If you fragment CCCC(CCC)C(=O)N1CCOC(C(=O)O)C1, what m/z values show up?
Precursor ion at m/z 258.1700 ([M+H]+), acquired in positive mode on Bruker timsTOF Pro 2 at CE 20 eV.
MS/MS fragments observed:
86.0607 -> I=30
86.0720 -> I=4
99.1180 -> I=29
127.1122 -> I=12
132.0663 -> I=100
212.1654 -> I=9
258.1707 -> I=50
